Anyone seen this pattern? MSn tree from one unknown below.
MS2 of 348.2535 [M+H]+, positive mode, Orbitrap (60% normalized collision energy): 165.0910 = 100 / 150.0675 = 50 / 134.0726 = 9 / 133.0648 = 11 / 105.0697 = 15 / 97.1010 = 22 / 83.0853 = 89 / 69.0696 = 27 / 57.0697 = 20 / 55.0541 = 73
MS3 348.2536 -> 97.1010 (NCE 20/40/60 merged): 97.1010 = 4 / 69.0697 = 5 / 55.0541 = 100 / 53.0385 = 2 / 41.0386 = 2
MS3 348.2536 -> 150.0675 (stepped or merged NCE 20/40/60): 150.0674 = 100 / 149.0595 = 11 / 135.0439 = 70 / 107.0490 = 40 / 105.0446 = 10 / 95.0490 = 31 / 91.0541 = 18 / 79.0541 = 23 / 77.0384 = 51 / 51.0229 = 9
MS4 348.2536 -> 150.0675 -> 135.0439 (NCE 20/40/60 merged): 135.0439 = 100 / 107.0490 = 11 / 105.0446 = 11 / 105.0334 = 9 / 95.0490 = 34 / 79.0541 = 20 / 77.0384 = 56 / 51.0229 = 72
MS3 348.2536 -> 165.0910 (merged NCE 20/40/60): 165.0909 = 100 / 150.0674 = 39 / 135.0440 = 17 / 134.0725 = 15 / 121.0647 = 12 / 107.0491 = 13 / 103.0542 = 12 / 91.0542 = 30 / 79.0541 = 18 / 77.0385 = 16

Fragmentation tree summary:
C21H34NO3+ -(C14H21NO3)-> C7H13+
C21H34NO3+ -(C12H24NO)-> C9H10O2+ -(CH3)-> C8H7O2+
C21H34NO3+ -(C11H21NO)-> C10H13O2+
1. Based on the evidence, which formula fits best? C21H33NO3
2. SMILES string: C(CCC)C1CCC(C(=O)NCCc2ccc(OC)c(OC)c2)CC1
